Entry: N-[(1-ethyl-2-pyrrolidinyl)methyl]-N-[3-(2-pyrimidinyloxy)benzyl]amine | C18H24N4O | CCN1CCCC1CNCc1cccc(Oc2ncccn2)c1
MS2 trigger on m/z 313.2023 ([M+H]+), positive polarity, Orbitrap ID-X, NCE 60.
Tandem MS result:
{112.1119, 100} <C7H14N+> / {84.0805, 40} <C5H10N+> / {56.0493, 6} <C3H6N+> / {176.0628, 4} / {55.0540, 3} <C4H7+> / {58.0650, 2} <C3H8N+> / {110.0963, 2} <C7H12N+>
